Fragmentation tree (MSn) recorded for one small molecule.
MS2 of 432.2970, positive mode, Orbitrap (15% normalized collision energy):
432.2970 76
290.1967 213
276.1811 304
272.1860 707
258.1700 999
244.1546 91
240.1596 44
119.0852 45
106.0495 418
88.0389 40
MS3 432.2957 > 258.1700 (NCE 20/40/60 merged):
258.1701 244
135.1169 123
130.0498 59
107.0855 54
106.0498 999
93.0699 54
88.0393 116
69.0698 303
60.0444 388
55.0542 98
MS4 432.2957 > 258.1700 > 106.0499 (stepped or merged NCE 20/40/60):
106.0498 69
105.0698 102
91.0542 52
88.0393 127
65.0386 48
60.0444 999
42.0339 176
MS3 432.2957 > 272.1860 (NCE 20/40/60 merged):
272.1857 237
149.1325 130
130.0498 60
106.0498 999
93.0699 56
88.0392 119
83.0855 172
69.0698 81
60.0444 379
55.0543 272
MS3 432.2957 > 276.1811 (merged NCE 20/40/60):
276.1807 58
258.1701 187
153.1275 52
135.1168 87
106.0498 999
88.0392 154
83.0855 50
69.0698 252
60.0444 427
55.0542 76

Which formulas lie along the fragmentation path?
C22H42NO7+ -(C9H18O3)-> C13H24NO4+ -(C10H16O)-> C3H8NO3+
C22H42NO7+ -(C8H16O3)-> C14H26NO4+
C22H42NO7+ -(C9H16O2)-> C13H26NO5+
ADDUCT	[M+H]+
FORMULA	C22H41NO7
CLASS	Amino acids, peptides, and analogues
SMILES	CCC(C)CCC(O)CC(=O)OC(CCCCC(C)C)CC(=O)NC(CO)C(=O)O
